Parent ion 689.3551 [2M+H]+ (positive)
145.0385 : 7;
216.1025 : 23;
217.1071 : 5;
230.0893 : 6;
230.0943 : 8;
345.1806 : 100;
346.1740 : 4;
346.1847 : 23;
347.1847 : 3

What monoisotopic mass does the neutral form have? 344.1736. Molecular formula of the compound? C19H24N2O4. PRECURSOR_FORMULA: C38H49N4O8+. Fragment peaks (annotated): 345.1806 C19H25N2O4+; 216.1025 C13H14NO2+; 145.0385 C8H5N2O+. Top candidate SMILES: O=C(O)C1CCN(C(=O)c2ccc(CN3CCCCC3=O)cc2)CC1. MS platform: Bruker timsTOF Pro 2. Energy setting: 40 eV. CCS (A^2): 259.0.
